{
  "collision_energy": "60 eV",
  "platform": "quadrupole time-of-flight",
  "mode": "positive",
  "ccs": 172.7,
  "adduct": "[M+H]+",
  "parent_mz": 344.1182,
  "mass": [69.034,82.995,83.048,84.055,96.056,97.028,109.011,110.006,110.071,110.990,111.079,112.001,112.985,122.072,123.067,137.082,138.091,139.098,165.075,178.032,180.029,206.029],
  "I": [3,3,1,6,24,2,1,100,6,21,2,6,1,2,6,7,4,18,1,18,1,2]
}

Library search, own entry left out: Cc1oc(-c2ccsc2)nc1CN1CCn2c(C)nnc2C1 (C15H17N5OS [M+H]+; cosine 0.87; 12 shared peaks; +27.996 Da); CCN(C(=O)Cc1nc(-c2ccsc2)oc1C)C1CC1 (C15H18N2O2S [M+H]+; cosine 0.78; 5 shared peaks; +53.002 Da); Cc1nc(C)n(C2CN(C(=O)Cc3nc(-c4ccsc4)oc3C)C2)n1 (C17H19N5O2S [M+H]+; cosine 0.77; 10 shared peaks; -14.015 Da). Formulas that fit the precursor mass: C11H21NO11 (-1.6 ppm), C16H17N5O2S (+1.8 ppm), C11H12F3N9O (-2.2 ppm), C8H22ClN9S2 (-5.5 ppm), C13H13N9O3 (-9.4 ppm); 71 CHNOPSFCl formulas within 10 ppm. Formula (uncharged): C16H17N5O2S. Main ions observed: 178.032 C9H8NOS+, 139.098 C6H11N4+, 137.082 C6H9N4+, 96.056 C4H6N3+, 84.055 C3H6N3+. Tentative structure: Cc1oc(-c2ccsc2)nc1CC(=O)N1CCn2c(C)nnc2C1.
